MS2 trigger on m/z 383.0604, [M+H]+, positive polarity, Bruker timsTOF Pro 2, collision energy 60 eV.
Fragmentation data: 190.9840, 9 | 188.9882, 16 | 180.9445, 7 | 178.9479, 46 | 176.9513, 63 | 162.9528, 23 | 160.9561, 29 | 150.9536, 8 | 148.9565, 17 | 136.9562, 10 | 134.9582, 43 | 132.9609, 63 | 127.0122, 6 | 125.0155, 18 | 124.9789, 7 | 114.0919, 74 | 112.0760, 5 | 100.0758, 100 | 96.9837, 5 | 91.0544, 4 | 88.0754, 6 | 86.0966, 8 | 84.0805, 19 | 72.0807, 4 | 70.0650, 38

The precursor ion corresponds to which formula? C14H21Cl2N2O4S+
Q: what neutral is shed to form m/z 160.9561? C8H18N2O3S
Diagnostic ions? 125.0155 = chlorobenzyl; 100.0758 = methylene-morpholinium
Which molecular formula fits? C14H20Cl2N2O4S
What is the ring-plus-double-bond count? 5
Resolved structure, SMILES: c1(Cl)cc(S(=O)(=O)NCCN2CCOCC2)c(Cl)cc1OCC
